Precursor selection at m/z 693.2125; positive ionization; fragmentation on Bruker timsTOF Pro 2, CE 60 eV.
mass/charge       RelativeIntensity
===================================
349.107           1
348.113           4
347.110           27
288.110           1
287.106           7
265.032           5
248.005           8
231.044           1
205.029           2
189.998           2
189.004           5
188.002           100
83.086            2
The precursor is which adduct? [2M+H]+. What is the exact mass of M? 346.1021. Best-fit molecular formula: C14H22N2O4S2. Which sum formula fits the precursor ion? C28H45N4O8S4+. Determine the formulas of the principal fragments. 248.005 C8H10NO4S2+, 188.002 C6H6NO4S+. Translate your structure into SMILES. CCC1(CC)CN(C(=O)c2cc(S(N)(=O)=O)oc2C)CCS1.
